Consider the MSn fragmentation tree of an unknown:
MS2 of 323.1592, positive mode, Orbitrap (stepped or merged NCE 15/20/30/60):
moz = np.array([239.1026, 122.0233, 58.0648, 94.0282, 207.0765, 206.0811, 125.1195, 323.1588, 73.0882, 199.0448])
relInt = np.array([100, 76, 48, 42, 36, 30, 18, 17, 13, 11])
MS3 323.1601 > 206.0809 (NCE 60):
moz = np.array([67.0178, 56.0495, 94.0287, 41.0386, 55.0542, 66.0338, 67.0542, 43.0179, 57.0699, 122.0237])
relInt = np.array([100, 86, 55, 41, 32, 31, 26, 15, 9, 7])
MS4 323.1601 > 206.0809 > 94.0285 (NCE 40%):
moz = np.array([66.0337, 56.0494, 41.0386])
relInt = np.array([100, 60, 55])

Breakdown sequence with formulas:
C16H23N2O5+ -(C5H11NO2)-> C11H12NO3+ -(C6H8O2)-> C5H4NO+
{"adduct": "[M+H]+", "formula": "C16H22N2O5", "smiles": "COC(=O)CCCNC(=O)c1ccnc(OC2CCOCC2)c1"}
